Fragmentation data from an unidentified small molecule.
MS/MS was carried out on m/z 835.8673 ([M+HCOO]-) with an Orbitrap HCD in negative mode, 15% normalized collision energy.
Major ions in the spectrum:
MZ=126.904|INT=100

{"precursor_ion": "C19H25I3N3O10-", "formula": "C18H24I3N3O8", "rdbe": "7", "smiles": "CC(=O)N(CC(O)CO)c1c(I)c(C(=O)NCCO)c(I)c(C(=O)NCC(O)CO)c1I", "name": "ioxilan"}
